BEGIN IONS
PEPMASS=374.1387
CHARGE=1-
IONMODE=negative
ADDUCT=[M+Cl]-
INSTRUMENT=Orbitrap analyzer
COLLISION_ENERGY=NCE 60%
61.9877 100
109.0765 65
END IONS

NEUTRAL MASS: 339.1695
CANDIDATE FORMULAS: C18H21N5O2 (-0.7 ppm), C15H25ClF3N3 (+1.1 ppm), C17H25NO6 (+3.3 ppm); 16 CHNOPSFCl formulas within 5 ppm
FORMULA: C18H21N5O2
PRECURSOR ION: C18H21ClN5O2-
SMILES: CCOc1cc(CNc2nnnn2C)ccc1OCc1ccccc1
